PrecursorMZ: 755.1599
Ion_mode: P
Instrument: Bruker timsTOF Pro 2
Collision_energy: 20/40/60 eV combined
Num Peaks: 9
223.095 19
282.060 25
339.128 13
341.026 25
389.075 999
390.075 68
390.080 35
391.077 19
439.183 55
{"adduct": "[2M+Na]+", "formula": "C14H17F3N2O4S"}
